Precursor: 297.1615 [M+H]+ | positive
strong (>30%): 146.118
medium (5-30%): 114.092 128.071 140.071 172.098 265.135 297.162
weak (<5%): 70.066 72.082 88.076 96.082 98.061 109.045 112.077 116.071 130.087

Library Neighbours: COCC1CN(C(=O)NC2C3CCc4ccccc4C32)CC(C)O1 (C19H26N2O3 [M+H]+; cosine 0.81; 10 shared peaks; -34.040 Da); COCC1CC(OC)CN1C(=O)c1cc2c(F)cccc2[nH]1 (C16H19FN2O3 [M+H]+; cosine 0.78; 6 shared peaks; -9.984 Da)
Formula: C15H21FN2O3
Name: N-[(3-fluorophenyl)methyl]-2-(methoxymethyl)-6-methylmorpholine-4-carboxamide
Smiles: C(=O)(NCc1cccc(F)c1)N1CC(C)OC(COC)C1
Instrument: Bruker timsTOF Pro 2
Collision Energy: 20 eV
Ccs: 166.5
